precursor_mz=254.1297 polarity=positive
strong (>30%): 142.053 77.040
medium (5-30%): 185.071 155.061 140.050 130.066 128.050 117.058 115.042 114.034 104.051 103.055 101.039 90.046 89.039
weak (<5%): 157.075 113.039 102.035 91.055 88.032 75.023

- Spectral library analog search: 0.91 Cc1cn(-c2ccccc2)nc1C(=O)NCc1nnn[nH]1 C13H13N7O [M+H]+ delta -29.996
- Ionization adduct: [M+H]+
- From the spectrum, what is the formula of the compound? C15H15N3O
- Equivalents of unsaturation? 10
- What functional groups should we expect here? amide; benzene ring; pyrazole; alkyne
- Give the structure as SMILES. C#CCN(C)C(=O)c1nn(-c2ccccc2)cc1C
- Instrument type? Bruker timsTOF Pro 2
- CE: 60 eV
- CCS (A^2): 159.1
